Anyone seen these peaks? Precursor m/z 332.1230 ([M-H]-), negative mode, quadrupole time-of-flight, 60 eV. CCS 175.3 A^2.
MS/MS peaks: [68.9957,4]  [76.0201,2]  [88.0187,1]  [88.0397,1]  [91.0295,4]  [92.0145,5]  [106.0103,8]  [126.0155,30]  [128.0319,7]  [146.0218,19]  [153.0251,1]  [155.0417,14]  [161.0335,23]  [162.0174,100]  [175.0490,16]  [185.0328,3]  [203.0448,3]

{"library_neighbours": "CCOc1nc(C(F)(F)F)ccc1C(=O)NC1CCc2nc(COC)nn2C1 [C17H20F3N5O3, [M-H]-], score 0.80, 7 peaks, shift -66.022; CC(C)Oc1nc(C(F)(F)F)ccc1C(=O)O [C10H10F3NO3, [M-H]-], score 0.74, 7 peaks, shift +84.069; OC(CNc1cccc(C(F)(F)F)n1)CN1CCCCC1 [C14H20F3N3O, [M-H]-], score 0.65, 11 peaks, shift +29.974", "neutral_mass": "333.1300", "candidate_formulas": "C14H18F3N3O3 (+0.8 ppm), C18H21FNO2P (+2.6 ppm), C20H16FN3O (+7.6 ppm); 52 CHNOPSFCl formulas within 10 ppm", "formula": "C14H18F3N3O3", "fragments": "175.0490 C7H6F3N2-; 161.0335 C6H4F3N2-; 155.0417 C7H5F2N2-; 146.0218 C6H3F3N-; 128.0319 C6H4F2N-; 126.0155 C6H2F2N-; 106.0103 C6HFN-; 91.0295 C5H3N2-", "smiles": "CN(CC(=O)O)CC1CN(c2cccc(C(F)(F)F)n2)CCO1"}
